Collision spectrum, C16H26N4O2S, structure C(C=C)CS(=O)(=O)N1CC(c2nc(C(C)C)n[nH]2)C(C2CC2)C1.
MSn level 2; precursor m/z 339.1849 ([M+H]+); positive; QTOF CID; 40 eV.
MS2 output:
mz,intensity,formula
112.087,19,C5H10N3+
124.088,6,C6H10N3+
125.095,9,
138.103,23,C7H12N3+
150.103,28,C8H12N3+
162.103,13,C9H12N3+
164.120,8,C9H14N3+
174.103,5,C10H12N3+
176.118,23,C10H14N3+
177.118,16,
178.135,30,C10H16N3+
188.119,7,C11H14N3+
190.135,11,C11H16N3+
191.131,100,C10H15N4+
192.151,82,C11H18N3+
204.151,9,C12H18N3+
205.146,23,C11H17N4+
219.162,19,C12H19N4+
221.177,17,C12H21N4+
339.186,7,C16H27N4O2S+
CCS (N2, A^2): 180.8
